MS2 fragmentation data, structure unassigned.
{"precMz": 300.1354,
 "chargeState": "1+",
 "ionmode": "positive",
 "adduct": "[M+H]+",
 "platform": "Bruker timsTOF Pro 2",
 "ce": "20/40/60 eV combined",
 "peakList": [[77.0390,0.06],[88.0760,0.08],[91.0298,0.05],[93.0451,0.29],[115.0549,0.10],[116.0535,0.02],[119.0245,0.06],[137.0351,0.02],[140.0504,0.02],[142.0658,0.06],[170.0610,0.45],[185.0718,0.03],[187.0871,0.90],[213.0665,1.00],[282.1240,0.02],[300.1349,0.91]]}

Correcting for [M+H]+, the parent compound comes out at 300.1354 - 1.0073 = 299.1281 Da.
For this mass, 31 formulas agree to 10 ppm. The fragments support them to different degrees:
C16H17N3O3 +3.8 ppm, 99%
C10H18N7O2P +7.2 ppm, 99%
C9H14FN9O2 +8.9 ppm, 99%
Coverage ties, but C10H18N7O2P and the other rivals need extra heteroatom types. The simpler C16H17N3O3 is right (+3.8 ppm; RDBE 10).
Fragment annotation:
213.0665 C12H9N2O2+, loss of C4H9NO
187.0871 C11H11N2O+, loss of C5H7NO2
170.0610 C11H8NO+, loss of C5H10N2O2
93.0451 C5H5N2+, loss of C11H13NO3
88.0760 C4H10NO+, loss of C12H8N2O2
Which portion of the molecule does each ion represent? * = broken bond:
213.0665 *C(=O)Nc1cccc(Oc2ccccc2)n1
187.0871 *Nc1cccc(Oc2ccccc2)n1
170.0610 *c1cccc(Oc2ccccc2)n1
93.0451 *Nc1cccc(*)n1
Best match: O=C(Nc1cccc(Oc2ccccc2)n1)NC1CC(O)C1 [C16H17N3O3]
